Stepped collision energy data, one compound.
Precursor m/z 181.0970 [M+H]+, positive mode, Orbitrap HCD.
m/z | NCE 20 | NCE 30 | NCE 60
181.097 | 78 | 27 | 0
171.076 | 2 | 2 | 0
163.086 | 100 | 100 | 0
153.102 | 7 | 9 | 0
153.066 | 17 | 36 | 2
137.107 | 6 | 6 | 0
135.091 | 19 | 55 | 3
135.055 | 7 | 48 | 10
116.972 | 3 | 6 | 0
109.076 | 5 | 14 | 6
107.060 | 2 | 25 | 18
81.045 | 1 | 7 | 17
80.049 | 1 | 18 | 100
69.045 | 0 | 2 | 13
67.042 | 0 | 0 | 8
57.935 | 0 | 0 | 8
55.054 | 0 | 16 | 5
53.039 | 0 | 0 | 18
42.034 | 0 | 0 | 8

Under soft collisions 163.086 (C9H11N2O+) leads; under hard collisions 80.049 (C5H6N+) leads.
Note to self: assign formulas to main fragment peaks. 163.086 C9H11N2O+, 153.066 C7H9N2O2+, 135.091 C8H11N2+, 135.055 C7H7N2O+, 109.076 C6H9N2+, 107.060 C6H7N2+, 81.045 C4H5N2+, 80.049 C5H6N+
Which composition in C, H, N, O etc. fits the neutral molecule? C9H12N2O2
Which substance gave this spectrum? 3-cyclopropyl-1-ethyl-1H-pyrazole-4-carboxylic acid
Propose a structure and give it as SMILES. CCn1cc(C(=O)O)c(C2CC2)n1
